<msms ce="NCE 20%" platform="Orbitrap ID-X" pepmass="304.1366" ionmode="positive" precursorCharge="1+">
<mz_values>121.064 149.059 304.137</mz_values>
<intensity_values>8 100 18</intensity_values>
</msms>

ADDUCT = [M+H]+
FORMULA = C17H21NO2S
FRAGMENTS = 149.059 C9H9O2+; 121.064 C8H9O+
RDBE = 8
NAME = 2-ethoxy-N-[2-methyl-2-(thiophen-3-yl)propyl]benzamide
SMILES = CCOc1ccccc1C(=O)NCC(C)(C)c1ccsc1
